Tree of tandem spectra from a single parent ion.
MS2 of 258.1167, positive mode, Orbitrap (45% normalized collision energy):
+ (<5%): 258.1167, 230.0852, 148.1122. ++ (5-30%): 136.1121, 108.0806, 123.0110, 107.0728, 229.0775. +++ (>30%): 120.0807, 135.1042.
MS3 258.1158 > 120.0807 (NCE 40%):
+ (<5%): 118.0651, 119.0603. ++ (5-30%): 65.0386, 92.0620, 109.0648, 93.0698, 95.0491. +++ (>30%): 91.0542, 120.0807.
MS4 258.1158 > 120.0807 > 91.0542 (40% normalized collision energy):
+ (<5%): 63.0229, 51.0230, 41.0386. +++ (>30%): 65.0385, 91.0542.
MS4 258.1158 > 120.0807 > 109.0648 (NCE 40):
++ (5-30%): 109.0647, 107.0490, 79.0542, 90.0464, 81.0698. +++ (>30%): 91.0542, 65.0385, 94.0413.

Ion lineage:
C12H20NO3S+ -(C4H10O3S)-> C8H10N+ -(CH3N)-> C7H7+
adduct: [M+H]+
formula: C12H19NO3S
class: Benzenoids > Benzene and substituted derivatives > Toluenes
smiles: c1ccc(N(CC)CCCS(=O)(=O)O)cc1C
